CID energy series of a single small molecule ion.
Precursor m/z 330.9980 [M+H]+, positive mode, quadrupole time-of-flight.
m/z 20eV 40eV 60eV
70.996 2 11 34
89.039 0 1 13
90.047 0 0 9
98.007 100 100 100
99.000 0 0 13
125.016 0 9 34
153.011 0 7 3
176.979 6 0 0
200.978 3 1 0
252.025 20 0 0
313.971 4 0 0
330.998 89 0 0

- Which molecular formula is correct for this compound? C12H11ClN2O3S2
- Any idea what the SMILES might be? O=S(=O)(NCc1cscn1)c1cc(Cl)cc2c1OCC2
